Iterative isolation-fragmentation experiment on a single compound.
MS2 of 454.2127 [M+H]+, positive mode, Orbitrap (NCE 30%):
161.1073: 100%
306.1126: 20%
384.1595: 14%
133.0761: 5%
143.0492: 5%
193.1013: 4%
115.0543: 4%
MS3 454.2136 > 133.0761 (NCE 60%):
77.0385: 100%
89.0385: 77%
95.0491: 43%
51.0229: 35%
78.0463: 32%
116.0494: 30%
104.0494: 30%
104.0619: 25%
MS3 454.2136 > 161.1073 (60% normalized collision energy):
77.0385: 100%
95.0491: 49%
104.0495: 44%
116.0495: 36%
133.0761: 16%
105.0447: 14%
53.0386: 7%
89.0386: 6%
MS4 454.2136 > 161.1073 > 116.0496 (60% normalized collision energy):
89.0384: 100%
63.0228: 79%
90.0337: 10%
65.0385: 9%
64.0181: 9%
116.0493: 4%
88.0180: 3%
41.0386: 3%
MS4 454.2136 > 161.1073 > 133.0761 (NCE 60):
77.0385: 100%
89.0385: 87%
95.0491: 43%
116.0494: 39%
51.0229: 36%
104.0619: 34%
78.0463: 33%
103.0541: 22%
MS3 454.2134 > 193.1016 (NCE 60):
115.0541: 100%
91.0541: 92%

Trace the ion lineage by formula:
C28H28N3O3+ -(C20H19NO3)-> C8H9N2+
C28H28N3O3+ -(C18H15NO3)-> C10H13N2+ -(C2H7N)-> C8H6N+
C28H28N3O3+ -(C18H15NO3)-> C10H13N2+ -(C2H4)-> C8H9N2+
C28H28N3O3+ -(C13H15N3O3)-> C15H13+
FORMULA	C28H27N3O3
SMILES	CCOc1ccc(N2C(=O)C3C(c4ccccc4)N4CCCN4C3(c3ccccc3)C2=O)cc1
